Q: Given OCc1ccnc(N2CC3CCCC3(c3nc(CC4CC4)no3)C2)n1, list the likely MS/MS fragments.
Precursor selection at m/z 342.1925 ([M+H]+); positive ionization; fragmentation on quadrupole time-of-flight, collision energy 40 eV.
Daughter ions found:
strong (>30%): 138.0666 218.1293
medium (5-30%): 81.0706 126.0670 152.0825 172.0873 200.1188
weak (<5%): 91.0549 93.0706 108.0563 109.0405 120.0564 134.0722 171.0817 189.1262 342.1932
Ion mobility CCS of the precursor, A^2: 184.8
